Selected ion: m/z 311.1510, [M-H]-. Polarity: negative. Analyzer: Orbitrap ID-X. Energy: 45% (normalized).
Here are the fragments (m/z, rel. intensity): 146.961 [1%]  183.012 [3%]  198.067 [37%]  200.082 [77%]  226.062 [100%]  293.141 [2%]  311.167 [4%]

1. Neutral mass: 312.1586
2. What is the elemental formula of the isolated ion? C17H19N4O2-
3. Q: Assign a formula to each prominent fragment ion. 226.062 C12H8N3O2-, 200.082 C11H10N3O-, 198.067 C11H8N3O-
4. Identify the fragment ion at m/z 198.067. C11H8N3O-
5. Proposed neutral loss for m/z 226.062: C5H11N
6. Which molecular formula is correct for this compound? C17H20N4O2
7. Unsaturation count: 10
8. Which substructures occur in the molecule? amide, pyridine, pyrimidine
9. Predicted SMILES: Cc1nc(-c2cccnc2)[nH]c(=O)c1CC(=O)NC(C)C1CC1
